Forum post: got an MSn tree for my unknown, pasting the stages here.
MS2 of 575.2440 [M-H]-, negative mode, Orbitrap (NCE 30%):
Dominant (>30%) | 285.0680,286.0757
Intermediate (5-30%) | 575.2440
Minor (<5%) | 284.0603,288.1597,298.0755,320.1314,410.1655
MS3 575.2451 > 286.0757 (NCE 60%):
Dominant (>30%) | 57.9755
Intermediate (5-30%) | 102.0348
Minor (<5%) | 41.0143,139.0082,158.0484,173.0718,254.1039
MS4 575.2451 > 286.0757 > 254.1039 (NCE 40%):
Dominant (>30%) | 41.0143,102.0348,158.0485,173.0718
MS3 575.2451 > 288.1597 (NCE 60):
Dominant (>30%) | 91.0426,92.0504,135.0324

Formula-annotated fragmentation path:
C30H35N6O4S- -(C17H23NO3)-> C13H12N5OS- -(S)-> C13H12N5O-
C30H35N6O4S- -(C13H13N5OS)-> C17H22NO3-
FORMULA	C30H36N6O4S
SMILES	c1cccc2c(Cc3nnc(SCCCCCCCC(=O)Nc4cccc(C(=O)OCC)c4)n3C)nn(C)c(=O)c12
NAME	IL-15-IN-1
